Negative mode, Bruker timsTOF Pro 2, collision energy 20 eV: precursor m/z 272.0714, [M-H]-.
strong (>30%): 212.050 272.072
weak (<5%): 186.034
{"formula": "C10H15N3O4S", "precursor_ion": "C10H14N3O4S-", "fragments": "212.050 C8H10N3O2S-", "smiles": "CN(c1ccc(S(N)(=O)=O)cn1)C1COCC1O"}
